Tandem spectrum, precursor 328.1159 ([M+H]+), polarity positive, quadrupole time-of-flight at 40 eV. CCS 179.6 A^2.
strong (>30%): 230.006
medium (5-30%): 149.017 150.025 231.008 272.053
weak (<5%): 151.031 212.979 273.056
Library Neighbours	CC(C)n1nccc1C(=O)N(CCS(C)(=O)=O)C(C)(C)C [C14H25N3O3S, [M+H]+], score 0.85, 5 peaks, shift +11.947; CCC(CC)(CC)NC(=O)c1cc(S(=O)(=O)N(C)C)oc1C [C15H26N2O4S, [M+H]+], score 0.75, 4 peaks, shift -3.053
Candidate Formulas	C14H13N7O3 (+1.9 ppm), C12H18N5O4P (-3.1 ppm), C14H21N3O2S2 (+3.4 ppm), C9H13F4N7O2 (+5.9 ppm), C11H23ClN3O4P (-8.7 ppm); 54 CHNOPSFCl formulas within 10 ppm
Formula	C14H21N3O2S2
Fragments	272.053 C10H14N3O2S2+; 230.006 C7H8N3O2S2+; 212.979 C7H5N2O2S2+
Smiles	CCCn1c(SC(C)CC)nc2cc(S(N)(=O)=O)ccc21
